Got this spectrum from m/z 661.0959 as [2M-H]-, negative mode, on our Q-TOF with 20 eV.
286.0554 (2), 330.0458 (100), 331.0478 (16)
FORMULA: C16H13NO5S
SMILES: O=C(O)c1cccc(S(=O)(=O)NCc2cc3ccccc3o2)c1
